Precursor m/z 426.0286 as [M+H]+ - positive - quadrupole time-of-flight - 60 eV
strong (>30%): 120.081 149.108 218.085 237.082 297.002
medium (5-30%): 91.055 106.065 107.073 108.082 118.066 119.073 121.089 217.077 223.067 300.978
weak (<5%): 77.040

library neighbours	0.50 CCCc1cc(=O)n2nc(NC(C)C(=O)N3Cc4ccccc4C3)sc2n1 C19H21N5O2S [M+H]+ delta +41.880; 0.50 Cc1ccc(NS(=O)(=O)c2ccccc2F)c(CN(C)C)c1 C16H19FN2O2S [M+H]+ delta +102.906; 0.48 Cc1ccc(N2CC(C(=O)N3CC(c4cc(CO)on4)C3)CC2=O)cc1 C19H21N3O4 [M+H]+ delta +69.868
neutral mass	425.0209
formula	C17H17BrFN3O2S
rdbe	10
groups	tertiary amine; aniline nitrogen; nitrile; sulfonamide; benzene ring; aryl fluoride; aryl bromide
smiles	Cc1ccc(NS(=O)(=O)c2cc(Br)c(C#N)cc2F)c(CN(C)C)c1
